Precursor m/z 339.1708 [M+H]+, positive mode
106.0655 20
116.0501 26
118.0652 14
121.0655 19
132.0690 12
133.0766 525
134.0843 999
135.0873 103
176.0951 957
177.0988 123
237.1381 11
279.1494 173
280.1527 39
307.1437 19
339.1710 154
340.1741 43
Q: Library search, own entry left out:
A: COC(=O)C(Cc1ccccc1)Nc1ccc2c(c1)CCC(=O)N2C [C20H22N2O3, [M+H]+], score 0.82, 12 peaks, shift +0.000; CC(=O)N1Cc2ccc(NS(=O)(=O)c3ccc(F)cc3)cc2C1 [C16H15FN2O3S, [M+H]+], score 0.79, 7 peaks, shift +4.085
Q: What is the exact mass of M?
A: 338.1630
Q: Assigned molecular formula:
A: C20H22N2O3
Q: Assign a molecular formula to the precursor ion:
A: C20H23N2O3+
Q: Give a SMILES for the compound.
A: COC(=O)C(Cc1ccccc1)Nc1ccc2c(c1)CCN2C(C)=O
Q: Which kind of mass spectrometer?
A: Bruker timsTOF Pro 2
Q: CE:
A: stepped 20/40/60 eV
Q: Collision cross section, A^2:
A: 183.9
